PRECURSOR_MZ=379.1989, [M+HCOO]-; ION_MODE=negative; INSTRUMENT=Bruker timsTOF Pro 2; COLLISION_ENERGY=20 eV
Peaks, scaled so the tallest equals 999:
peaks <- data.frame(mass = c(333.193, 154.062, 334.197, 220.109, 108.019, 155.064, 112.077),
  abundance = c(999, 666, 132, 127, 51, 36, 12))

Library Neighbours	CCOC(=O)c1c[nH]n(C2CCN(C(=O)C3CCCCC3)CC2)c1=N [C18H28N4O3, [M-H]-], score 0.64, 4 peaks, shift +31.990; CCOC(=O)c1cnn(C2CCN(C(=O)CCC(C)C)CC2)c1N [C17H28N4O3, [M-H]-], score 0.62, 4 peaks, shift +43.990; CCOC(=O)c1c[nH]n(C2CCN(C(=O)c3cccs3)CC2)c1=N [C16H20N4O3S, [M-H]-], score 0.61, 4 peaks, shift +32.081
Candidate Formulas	C17H26N4O3 (+0.6 ppm), C15H28F2N4S (+1.3 ppm), C11H27N8O2P (+3.7 ppm), C15H31N2O4P (-4.3 ppm), C17H26F4N2 (-7.5 ppm); 19 CHNOPSFCl formulas within 10 ppm
Formula	C17H26N4O3
Precursor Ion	C18H27N4O5-
Neutral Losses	CH2O2 (formic acid from the adduct) to 333.193
Smiles	CCOC(=O)c1ncn(C2CCN(C(=O)C3CC3CC)CC2)c1N
